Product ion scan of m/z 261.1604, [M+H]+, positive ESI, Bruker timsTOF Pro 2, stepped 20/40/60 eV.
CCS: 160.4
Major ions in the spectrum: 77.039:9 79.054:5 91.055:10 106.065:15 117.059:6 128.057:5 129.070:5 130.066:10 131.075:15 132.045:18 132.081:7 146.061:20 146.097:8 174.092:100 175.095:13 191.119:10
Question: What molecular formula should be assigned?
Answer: C15H20N2O2
Question: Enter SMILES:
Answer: CC(C)C(=O)NCc1cccc(NC(=O)C2CC2)c1
